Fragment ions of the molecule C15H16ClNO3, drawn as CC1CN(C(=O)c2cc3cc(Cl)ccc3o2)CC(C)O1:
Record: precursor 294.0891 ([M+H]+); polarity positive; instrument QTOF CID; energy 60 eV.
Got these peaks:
over 30% at m/z 123.000 [C7H4Cl+].
5 to 30% at m/z 178.990 [C9H4ClO2+].
up to 5% at m/z 96.984; 72.984.
